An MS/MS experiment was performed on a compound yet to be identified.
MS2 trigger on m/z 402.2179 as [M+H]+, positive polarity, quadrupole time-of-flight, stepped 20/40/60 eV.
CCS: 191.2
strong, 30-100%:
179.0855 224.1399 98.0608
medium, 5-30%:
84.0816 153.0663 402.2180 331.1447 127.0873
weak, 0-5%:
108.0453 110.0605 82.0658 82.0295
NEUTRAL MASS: 401.2097
PRECURSOR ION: C17H32N5O4S+
FRAGMENTS: 224.1399 C11H18N3O2+; 98.0608 C5H8NO+; 84.0816 C5H10N+
DIAGNOSTIC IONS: 84.0816 = tetrahydropyridinium (piperidine type)
FORMULA: C17H31N5O4S
RDBE: 5
GROUPS: sulfonamide, urea, piperidine, pyrrolidine
SMILES: CS(=O)(=O)NC1CCCN(C(=O)NC2CCCN(C(=O)N3CCCC3)C2)C1
NAME: 3-methanesulfonamido-N-[1-(pyrrolidine-1-carbonyl)piperidin-3-yl]piperidine-1-carboxamide
